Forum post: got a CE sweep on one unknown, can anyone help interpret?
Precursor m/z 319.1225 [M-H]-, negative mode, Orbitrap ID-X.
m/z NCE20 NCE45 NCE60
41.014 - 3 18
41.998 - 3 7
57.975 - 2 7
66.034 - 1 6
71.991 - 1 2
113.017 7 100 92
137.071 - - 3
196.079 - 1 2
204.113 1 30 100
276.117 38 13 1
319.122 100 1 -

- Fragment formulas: 276.117 C14H18N3OS-; 113.017 C4H5N2S-
- Which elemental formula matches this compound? C15H20N4O2S
- What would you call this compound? N-[4-(2-amino-2-oxoethyl)-1,3-thiazol-2-yl]-4-methyl-2-(1H-pyrrol-1-yl)pentanamide
- Identify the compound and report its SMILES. CC(C)CC(C(=O)Nc1nc(CC(N)=O)cs1)n1cccc1
